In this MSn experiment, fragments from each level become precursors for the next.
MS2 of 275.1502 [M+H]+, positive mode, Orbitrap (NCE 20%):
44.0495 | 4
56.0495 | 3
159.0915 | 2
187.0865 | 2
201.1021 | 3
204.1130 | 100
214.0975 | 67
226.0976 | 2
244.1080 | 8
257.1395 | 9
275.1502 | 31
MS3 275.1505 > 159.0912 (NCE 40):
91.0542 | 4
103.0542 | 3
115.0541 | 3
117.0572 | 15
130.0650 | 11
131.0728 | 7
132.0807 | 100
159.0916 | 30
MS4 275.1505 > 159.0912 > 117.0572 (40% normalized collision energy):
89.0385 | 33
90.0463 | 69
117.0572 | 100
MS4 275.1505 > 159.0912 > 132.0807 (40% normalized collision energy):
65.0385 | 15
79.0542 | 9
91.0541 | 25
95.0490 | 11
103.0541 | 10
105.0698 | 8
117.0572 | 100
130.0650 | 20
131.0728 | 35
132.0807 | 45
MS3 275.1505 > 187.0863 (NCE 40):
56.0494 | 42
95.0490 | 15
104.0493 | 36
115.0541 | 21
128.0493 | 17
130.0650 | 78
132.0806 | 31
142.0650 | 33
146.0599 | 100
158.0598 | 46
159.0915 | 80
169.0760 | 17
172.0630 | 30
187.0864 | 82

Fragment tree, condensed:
C14H19N4O2+ -(C4H8N2O2)-> C10H11N2+ -(C2H4N)-> C8H7N+
C14H19N4O2+ -(C4H8N2O2)-> C10H11N2+ -(CHN)-> C9H10N+
C14H19N4O2+ -(C3H8N2O)-> C11H11N2O+
Formula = C14H18N4O2
Smiles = c1(C)c(NC(=O)CNC)c(=O)n(-c2ccccc2)n1C
